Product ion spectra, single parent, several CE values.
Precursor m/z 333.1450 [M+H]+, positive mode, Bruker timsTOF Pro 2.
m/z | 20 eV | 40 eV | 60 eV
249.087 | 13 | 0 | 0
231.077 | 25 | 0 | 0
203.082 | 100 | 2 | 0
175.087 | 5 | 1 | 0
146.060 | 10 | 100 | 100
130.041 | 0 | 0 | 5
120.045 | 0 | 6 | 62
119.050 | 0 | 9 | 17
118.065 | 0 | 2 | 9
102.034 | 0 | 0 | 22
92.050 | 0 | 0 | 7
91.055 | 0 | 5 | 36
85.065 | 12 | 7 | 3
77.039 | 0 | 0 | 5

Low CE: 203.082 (C11H11N2O2+) most intense. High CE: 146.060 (C9H8NO+) most intense.
1. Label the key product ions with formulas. 249.087 C12H13N2O4+; 231.077 C12H11N2O3+; 203.082 C11H11N2O2+; 146.060 C9H8NO+; 120.045 C7H6NO+; 119.050 C8H7O+; 102.034 C7H4N+; 91.055 C7H7+
2. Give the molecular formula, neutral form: C17H20N2O5
3. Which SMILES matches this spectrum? CC(Oc1ccccc1C#N)C(=O)N(CC(=O)O)C1CCOCC1
4. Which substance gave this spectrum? 2-[2-(2-cyanophenoxy)-N-(oxan-4-yl)propanamido]acetic acid
